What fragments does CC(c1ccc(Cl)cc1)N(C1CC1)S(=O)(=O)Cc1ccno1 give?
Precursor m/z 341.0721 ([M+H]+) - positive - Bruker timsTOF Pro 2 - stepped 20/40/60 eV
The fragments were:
strong (>30%): 103.055 [C8H7+] 139.032 [C8H8Cl+]
medium (5-30%): 77.040 [C6H5+] 203.049
weak (<5%): 83.038 [C4H5NO+]
Collision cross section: 179.8
